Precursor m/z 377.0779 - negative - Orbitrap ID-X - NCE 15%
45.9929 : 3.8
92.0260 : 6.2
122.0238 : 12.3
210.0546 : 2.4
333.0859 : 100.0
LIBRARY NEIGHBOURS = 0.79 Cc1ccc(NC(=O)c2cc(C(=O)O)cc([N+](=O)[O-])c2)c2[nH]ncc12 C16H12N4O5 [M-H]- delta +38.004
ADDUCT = [M-H]-
NEUTRAL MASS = 378.0852
CANDIDATE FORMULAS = C20H14N2O6 (0.0 ppm), C16H10F4N6O (-0.1 ppm), C18H16F2N2O3S (+0.5 ppm), C19H9F3N6 (+2.9 ppm), C21H10N6O2 (-3.6 ppm); 84 CHNOPSFCl formulas within 5 ppm
FORMULA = C20H14N2O6
CLASS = Benzene and substituted derivatives / Anilides
SMILES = O=C(Nc1ccc(Oc2ccccc2)cc1)c1cccc([N+](=O)[O-])c1C(=O)O
